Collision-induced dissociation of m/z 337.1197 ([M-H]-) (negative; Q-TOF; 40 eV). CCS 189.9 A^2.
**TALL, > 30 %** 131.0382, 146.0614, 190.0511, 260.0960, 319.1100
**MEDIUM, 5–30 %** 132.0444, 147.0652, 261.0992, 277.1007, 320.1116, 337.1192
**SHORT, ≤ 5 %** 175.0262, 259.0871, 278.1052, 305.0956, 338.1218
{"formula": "C19H18N2O4", "groups": "ester, amide, lactam, methoxy, benzene ring", "smiles": "c12ccc(C(=O)Nc3cc(C(=O)OC)ccc3C)cc1CCC(=O)N2"}
